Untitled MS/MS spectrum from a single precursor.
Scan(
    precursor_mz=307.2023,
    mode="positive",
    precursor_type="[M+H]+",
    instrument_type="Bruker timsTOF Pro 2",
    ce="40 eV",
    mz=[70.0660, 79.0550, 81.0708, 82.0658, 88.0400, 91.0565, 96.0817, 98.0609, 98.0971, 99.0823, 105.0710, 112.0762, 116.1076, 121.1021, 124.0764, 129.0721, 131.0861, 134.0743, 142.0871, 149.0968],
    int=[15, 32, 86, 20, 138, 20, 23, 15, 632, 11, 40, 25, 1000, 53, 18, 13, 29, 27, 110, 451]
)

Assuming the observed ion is [M+H]+, M is 307.2023 - 1.0073 = 306.1950 Da.
How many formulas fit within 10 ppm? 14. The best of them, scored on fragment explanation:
C14H27FN2O4 -1.5 ppm, 77%
C17H26N2O3 +2.2 ppm, 98%
C11H27N6O2P +5.6 ppm, 80%
C10H23FN8O2 +7.3 ppm, 81%
The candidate C17H26N2O3 wins on explained fragment intensity; error +2.2 ppm, RDBE 6.
MS2 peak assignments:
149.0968 C10H13O+, loss of C7H14N2O2
142.0871 C7H12NO2+, loss of C10H15NO
121.1021 C9H13+, loss of C8H14N2O3
116.1076 C6H14NO+, loss of C11H13NO2
105.0710 C8H9+, loss of C9H18N2O3
98.0971 C6H12N+, loss of C11H15NO3
81.0708 C6H9+, loss of C11H18N2O3
79.0550 C6H7+, loss of C11H20N2O3
Explained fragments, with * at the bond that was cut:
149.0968 *CCc1cc(C)c(O)c(C)c1
142.0871 *C(=O)N1CCCC(CO)C1
121.1021 *Cc1cc(C)c(*)c(C)c1
116.1076 *N1CCCC(CO)C1
Record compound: N-[2-(4-hydroxy-3,5-dimethylphenyl)ethyl]-3-(hydroxymethyl)piperidine-1-carboxamide [C17H26N2O3] Cc1cc(CCNC(=O)N2CCCC(CO)C2)cc(C)c1O
